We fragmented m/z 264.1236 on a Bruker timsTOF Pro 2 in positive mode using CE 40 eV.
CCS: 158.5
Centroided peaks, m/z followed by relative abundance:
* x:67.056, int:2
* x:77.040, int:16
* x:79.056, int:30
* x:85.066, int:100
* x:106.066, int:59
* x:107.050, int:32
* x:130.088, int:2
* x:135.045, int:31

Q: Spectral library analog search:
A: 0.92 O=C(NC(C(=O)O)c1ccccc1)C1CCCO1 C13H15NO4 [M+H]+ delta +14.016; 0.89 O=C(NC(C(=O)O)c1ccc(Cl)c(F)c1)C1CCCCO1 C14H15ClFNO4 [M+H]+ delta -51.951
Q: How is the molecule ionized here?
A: [M+H]+
Q: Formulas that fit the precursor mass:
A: C7H17N7O2S (-0.5 ppm), C14H17NO4 (+2.1 ppm), C11H18FNO5 (-2.2 ppm), C9H18ClN5O2 (+5.4 ppm); 15 CHNOPSFCl formulas within 10 ppm
Q: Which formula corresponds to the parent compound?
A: C14H17NO4
Q: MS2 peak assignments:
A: 107.050 C7H7O+, 106.066 C7H8N+, 85.066 C5H9O+
Q: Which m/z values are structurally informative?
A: 77.040 = phenyl
Q: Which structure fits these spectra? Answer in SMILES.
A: CC1CCC(C(=O)NC(C(=O)O)c2ccccc2)O1
Q: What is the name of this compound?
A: 2-[(5-methyloxolan-2-yl)formamido]-2-phenylacetic acid
